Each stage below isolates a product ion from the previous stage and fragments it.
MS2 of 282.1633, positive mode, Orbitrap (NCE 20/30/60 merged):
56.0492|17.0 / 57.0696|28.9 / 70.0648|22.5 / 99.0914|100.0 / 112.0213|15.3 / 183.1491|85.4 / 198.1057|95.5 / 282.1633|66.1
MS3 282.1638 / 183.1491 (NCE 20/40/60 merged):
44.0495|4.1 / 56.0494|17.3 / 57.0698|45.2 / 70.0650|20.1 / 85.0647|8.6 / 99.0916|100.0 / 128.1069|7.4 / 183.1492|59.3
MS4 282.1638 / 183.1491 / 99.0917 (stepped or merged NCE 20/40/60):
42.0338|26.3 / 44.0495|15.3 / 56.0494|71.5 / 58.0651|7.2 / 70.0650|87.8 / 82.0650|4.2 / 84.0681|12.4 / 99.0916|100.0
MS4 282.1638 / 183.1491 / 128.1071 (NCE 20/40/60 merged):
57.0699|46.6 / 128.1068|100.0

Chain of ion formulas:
C14H24N3OS+, minus C4H5NS gives C10H19N2O+, minus C5H8O gives C5H11N2+
C14H24N3OS+, minus C4H5NS gives C10H19N2O+, minus C3H5N gives C7H14NO+
{"adduct": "[M+H]+", "formula": "C14H23N3OS", "smiles": "CCCCC(=O)N1CCN(Cc2nc(C)cs2)CC1"}
